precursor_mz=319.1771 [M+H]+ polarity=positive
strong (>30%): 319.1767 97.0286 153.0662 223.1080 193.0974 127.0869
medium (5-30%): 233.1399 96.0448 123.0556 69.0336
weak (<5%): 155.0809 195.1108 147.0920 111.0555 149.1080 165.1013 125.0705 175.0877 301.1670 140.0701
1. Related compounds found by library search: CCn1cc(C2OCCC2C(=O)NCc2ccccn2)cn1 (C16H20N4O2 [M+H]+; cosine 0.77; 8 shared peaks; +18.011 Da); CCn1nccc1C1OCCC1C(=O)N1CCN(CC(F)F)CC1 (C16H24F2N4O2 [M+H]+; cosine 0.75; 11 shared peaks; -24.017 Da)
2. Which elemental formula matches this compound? C16H22N4O3
3. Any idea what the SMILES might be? CCn1nccc1C1OCCC1C(=O)N(C)Cc1cc(C)on1
4. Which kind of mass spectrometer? Bruker timsTOF Pro 2
5. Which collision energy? 20 eV
6. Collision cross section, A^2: 170.8
